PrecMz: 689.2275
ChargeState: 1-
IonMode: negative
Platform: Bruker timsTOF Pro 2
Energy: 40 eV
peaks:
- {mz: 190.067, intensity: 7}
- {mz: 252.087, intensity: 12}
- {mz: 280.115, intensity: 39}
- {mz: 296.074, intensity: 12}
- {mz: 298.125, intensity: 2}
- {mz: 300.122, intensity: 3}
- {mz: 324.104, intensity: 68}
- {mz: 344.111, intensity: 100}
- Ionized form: [2M-H]-
- MONOISOTOPIC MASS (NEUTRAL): 345.1176
- what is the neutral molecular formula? C19H17F2NO3
- Write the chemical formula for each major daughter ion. 324.104 C19H15FNO3-, 190.067 C11H9FNO-
- Count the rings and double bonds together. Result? 11
- Inferred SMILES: Cc1ccc(C(=O)O)cc1NC(=O)C1(c2ccc(F)cc2F)CCC1
